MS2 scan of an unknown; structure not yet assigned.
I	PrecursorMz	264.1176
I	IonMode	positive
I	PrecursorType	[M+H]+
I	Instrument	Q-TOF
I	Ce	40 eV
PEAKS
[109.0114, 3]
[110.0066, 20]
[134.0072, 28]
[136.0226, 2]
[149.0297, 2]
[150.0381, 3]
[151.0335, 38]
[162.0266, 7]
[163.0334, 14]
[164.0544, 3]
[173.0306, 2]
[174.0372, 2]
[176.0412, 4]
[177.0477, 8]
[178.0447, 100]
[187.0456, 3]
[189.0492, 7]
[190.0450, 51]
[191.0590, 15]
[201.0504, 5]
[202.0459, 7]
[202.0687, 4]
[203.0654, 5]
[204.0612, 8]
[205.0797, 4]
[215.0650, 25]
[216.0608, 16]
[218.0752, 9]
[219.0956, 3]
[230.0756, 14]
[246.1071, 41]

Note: [M+H]+ assumed; M = 264.1176 - 1.0073 = 263.1103 Da.
Candidates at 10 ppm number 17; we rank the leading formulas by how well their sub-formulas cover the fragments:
C13H17N3OS +4.1 ppm, 97%
C11H19FNO3P +6.3 ppm, 76%
C10H15F2N3O3 +8.3 ppm, 73%
Unlike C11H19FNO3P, C13H17N3OS can explain m/z 162.0266, namely as C8H6N2S+.
Formula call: C13H17N3OS | +4.1 ppm | RDBE 7
Interpretation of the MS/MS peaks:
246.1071 C13H16N3S+, loss of water (H2O)
230.0756 C12H12N3S+, loss of CH6O
218.0752 C11H12N3S+, loss of C2H6O
216.0608 C11H10N3S+, loss of C2H8O
215.0650 C12H11N2S+, loss of CH7NO
204.0612 C10H10N3S+, loss of C3H8O
190.0450 C9H8N3S+, loss of C4H10O
178.0447 C8H8N3S+, loss of C5H10O
163.0334 C8H7N2S+, loss of C5H11NO
Answer: 2-methyl-1-{[6-(thiophen-2-yl)pyrimidin-4-yl]amino}butan-2-ol; C13H17N3OS; CCC(C)(O)CNc1cc(-c2cccs2)ncn1
